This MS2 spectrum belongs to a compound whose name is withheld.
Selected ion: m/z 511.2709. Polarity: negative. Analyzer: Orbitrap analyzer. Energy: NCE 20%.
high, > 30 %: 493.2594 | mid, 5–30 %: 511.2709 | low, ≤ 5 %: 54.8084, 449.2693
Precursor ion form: [M-H]-
Precursor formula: C30H39O7-
Neutral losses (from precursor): H2O (water) to 493.2594
Best-fit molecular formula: C30H40O7
What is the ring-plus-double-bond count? 11
Biosynthesis-based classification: Terpenoids > Triterpenoids > Lanostane, Tirucallane and Euphane triterpenoids
Suggested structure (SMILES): CC(=CC(=O)CC(C)C(=O)O)C1CC(=O)C2(C)C3=C(C(=O)CC12C)C1(C)CCC(=O)C(C)(C)C1CC3O
What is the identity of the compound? Ganoderenic Acid D
In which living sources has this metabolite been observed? Ganoderma lucidum, Ganoderma applanatum, Polyporus lipsiensis
